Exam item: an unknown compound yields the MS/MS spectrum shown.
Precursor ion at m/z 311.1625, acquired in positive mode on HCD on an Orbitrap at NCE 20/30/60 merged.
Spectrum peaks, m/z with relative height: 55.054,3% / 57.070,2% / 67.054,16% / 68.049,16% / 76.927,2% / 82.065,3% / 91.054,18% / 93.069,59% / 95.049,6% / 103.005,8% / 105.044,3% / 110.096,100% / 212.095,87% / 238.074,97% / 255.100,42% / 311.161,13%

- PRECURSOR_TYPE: [M+H]+
- So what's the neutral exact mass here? 310.1560
- What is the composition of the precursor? C15H24ClN4O+
- Dominant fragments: 238.074 C11H13ClN3O+, 212.095 C10H15ClN3+, 110.096 C7H12N+
- What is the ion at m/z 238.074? C11H13ClN3O+
- To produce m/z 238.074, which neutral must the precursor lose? C4H11N
- Determine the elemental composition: C15H23ClN4O
- Degree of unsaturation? 6
- Substructures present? urea; piperidine; pyrrolidine; pyrazole; aryl chloride
- Compound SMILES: CC(C)(C)NC(=O)N1C2CCC1CC(n1cc(Cl)cn1)C2
